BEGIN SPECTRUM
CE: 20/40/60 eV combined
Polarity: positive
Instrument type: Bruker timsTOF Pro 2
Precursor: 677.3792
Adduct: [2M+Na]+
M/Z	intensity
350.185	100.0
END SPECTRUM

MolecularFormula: C19H25N3O2.
